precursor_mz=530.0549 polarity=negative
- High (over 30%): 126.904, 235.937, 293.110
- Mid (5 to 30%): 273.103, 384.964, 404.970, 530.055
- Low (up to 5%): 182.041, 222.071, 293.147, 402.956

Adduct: [M-H]-
Formula: C21H21F3IN3O2
Precursor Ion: C21H20F3IN3O2-
Class: Benzenoids > Benzene and substituted derivatives > Benzoic acids and derivatives
Smiles: O=C(c1ccc(F)c(F)c1Nc1ccc(I)cc1F)N1CC(O)(C2CCCCN2)C1
Name: Cobimetinib
Instrument: Orbitrap ID-X
Collision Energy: 20% (normalized)
